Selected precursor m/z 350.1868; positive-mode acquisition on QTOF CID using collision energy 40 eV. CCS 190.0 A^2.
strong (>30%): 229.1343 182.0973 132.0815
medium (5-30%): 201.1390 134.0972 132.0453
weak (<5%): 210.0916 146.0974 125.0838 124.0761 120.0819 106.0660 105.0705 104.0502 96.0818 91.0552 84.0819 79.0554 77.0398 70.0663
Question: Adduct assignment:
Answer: [M+H]+
Question: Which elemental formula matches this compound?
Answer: C21H23N3O2
Question: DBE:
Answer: 12
Question: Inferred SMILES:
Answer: C=CCN1CCC(NC(C(=O)Nc2ccccc2)c2ccccc2)C1=O
